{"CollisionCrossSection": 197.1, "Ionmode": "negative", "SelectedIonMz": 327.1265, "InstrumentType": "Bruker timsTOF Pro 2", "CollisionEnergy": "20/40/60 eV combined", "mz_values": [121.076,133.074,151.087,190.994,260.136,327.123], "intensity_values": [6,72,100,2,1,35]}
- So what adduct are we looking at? [M-H]-
- Formulas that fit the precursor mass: C17H17FN4O2 (+0.7 ppm), C11H23Cl2FN6 (-2.3 ppm), C20H16N4O (+4.2 ppm); 50 CHNOPSFCl formulas within 10 ppm
- Give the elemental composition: C17H17FN4O2
- What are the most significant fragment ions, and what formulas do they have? 151.087 C8H11N2O-, 121.076 C7H9N2-
- Rings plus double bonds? 11
- Putative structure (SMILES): n1cc[nH]c1C1OCCCC1C(=O)NCc1ccc(C#N)c(F)c1
- Compound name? (2R,3R)-N-[(4-cyano-3-fluorophenyl)methyl]-2-(1H-imidazol-2-yl)oxane-3-carboxamide
